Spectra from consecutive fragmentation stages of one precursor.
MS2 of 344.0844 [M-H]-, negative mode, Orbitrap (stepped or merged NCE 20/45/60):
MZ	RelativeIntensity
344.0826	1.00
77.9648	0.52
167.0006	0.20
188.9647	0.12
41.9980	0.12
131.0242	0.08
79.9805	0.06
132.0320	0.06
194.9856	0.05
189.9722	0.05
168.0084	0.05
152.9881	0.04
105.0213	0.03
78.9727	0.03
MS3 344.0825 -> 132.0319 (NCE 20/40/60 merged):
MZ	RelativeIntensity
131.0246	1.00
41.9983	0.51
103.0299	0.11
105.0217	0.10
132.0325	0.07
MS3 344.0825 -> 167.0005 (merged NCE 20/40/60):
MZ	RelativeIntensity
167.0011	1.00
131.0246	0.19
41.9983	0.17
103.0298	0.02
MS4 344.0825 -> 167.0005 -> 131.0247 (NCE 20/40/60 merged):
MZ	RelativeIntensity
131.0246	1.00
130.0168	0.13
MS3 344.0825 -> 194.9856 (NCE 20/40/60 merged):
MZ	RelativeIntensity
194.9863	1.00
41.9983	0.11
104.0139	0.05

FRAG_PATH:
C14H19ClN3O3S- -(C7H15ClNO2S)-> C7H4N2O-
C14H19ClN3O3S- -(C7H15NO2S)-> C7H4ClN2O- -(ClH)-> C7H3N2O-
FORMULA	C14H20ClN3O3S
SMILES	C1(C)CCCC(C)N1NC(=O)c1ccc(Cl)c(S(N)(=O)=O)c1
NAME	clopamide
